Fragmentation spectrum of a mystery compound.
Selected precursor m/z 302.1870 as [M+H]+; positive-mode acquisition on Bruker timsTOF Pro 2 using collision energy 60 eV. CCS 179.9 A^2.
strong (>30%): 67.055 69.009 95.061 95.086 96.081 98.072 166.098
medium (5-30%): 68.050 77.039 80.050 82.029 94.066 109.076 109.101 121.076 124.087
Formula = C17H23N3O2
Smiles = O=C1CC(c2noc(CC3CC4CCC3C4)n2)CN1C1CC1
